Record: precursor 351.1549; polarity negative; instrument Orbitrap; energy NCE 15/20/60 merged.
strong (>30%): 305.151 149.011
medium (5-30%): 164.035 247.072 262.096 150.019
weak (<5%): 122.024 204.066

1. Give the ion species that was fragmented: [M+HCOO]-
2. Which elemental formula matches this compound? C16H22N2O4
3. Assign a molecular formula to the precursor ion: C17H23N2O6-
4. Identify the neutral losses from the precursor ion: CH2O2 (formic acid from the adduct) to 305.151
5. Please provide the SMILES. COc1cc(NC(=O)C2CCCC(=O)N2)ccc1OC(C)C
